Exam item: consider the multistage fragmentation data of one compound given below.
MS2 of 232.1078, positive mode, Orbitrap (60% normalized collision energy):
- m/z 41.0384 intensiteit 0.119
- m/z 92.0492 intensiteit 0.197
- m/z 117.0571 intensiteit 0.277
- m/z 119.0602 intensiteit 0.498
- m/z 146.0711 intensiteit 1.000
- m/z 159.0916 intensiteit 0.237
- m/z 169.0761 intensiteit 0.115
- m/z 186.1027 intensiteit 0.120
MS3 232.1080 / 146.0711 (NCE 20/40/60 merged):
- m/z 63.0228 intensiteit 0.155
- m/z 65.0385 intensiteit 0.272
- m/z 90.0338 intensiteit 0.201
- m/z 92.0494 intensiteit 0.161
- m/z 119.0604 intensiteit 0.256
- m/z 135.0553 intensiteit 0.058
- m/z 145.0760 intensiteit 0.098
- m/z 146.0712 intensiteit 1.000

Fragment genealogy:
C12H14N3O2+, minus C4H6O2 gives C8H8N3+
{"adduct": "[M+H]+", "formula": "C12H13N3O2", "smiles": "c1c(C)cnc2c1c(C1CC1)nn2CC(=O)O"}
